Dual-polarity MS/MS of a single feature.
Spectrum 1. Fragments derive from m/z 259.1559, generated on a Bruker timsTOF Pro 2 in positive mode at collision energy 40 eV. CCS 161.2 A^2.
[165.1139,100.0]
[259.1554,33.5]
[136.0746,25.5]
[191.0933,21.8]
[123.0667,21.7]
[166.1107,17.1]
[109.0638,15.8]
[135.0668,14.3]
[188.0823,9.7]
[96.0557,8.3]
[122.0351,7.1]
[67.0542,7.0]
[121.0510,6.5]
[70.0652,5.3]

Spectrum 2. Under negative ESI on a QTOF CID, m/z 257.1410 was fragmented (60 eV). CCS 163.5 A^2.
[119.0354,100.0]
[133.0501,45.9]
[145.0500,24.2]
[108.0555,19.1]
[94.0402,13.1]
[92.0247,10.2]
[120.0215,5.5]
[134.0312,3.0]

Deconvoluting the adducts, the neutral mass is 258.1486 from 259.1559 as [M+H]+; 258.1483 from 257.1410 as [M-H]-.
1. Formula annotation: C14H18N4O
2. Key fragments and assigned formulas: from the [M-H]- precursor, 145.0500 C7H5N4-, 133.0501 C6H5N4-, 119.0354 C5H3N4-, 108.0555 C5H6N3-, 94.0402 C4H4N3-
3. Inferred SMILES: O=C(Nc1cncnc1N1CCCC1)C1CC=CC1
